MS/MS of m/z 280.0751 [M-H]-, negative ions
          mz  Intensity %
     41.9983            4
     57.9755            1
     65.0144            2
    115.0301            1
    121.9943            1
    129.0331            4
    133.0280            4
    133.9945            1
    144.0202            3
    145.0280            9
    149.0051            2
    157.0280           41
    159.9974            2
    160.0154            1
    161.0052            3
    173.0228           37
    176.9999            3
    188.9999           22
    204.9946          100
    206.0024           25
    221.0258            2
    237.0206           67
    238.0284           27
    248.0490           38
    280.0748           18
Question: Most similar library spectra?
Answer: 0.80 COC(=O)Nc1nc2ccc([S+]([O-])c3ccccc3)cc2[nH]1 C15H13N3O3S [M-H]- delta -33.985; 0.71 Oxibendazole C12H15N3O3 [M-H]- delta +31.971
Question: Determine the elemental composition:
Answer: C12H15N3O3S
Question: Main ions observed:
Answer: 248.0490 C11H10N3O2S-; 237.0206 C9H7N3O3S-; 204.9946 C8H3N3O2S-; 173.0228 C8H3N3O2-; 157.0280 C8H3N3O-
Question: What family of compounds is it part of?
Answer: Benzimidazoles
Question: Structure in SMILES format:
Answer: O=C(Nc1nc2ccc([S+]([O-])CCC)cc2[nH]1)OC
Question: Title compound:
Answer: Ricobendazole
Question: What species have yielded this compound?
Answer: Penicillium solitum
Question: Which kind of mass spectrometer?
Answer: Orbitrap ID-X, MSn scans merged into one pseudo-MS2
Question: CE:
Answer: merged NCE 15/20/40/60
